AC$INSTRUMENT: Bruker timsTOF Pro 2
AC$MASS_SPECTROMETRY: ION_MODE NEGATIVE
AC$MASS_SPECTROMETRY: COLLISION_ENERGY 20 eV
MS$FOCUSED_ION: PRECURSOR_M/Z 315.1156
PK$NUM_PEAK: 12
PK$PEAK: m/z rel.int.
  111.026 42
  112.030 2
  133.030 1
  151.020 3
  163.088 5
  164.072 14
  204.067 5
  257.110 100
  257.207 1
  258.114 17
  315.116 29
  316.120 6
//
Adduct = [M-H]-
Candidate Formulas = C17H17FN2O3 (+1.8 ppm), C16H22ClFO3 (-4.0 ppm), C12H15F3N6O (-9.7 ppm); 52 CHNOPSFCl formulas within 10 ppm
Formula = C17H17FN2O3
Fragments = 257.110 C15H14FN2O-; 204.067 C11H10NO3-; 164.072 C9H10NO2-; 163.088 C9H11N2O-; 111.026 C6H4FO-
Smiles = c1c(F)cccc1OCC(=O)Nc1cccc(C(=O)NCC)c1
